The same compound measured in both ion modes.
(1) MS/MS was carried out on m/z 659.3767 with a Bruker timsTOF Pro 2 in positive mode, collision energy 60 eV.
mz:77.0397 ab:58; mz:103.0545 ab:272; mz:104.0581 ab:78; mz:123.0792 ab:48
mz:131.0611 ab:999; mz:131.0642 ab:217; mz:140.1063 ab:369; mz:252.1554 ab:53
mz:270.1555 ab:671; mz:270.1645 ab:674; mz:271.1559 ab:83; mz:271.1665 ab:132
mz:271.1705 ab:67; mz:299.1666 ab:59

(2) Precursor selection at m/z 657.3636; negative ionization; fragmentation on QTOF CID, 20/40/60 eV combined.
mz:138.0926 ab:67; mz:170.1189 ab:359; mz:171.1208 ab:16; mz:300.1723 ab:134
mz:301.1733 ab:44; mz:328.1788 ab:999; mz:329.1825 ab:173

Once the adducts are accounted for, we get 329.1847 from 659.3767 as [2M+H]+; 329.1854 from 657.3636 as [2M-H]-.
Question: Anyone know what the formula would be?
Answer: C17H23N5O2
Question: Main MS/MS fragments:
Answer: from the [2M-H]- precursor, 328.1788 C17H22N5O2-, 170.1189 C9H16NO2-, 138.0926 C8H12NO-
Question: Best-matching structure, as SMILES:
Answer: c1cc(-c2nnn[nH]2)ccc1CNC(=O)CC1CCC(OC)CC1
